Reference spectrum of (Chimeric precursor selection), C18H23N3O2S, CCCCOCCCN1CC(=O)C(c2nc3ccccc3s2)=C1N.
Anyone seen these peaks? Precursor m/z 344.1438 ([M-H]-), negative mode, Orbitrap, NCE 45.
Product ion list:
- (71.0500, 7) C4H7O-
- (172.0106, 2) C9H4N2S-
- (173.0181, 53) C9H5N2S-
- (229.0317, 8)
- (230.0397, 100) C11H8N3OS-
- (270.0714, 20) C14H12N3OS-
